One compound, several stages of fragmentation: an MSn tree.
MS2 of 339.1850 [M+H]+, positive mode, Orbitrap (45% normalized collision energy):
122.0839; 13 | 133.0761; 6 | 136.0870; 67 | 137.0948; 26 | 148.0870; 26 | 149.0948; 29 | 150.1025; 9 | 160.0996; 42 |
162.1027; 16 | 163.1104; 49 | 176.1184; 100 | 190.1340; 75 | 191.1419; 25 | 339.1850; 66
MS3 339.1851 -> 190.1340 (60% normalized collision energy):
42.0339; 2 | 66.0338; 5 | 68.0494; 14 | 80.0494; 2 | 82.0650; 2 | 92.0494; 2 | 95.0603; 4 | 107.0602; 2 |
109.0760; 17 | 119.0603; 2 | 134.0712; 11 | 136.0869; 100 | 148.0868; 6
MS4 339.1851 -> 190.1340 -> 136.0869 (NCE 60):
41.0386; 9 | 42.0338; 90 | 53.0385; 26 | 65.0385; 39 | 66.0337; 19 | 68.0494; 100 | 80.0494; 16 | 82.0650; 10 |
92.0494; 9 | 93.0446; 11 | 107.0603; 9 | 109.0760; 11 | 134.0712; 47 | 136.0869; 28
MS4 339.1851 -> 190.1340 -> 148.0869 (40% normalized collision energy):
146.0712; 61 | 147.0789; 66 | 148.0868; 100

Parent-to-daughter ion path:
C16H27N4O2S+ -(C5H11NO2S)-> C11H16N3+ -(C4H6)-> C7H10N3+
C16H27N4O2S+ -(C5H11NO2S)-> C11H16N3+ -(C3H6)-> C8H10N3+
{"formula": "C16H26N4O2S", "smiles": "Cc1ncnc(N2CCC(S(=O)(=O)N3CCCCC3)CC2)c1C"}
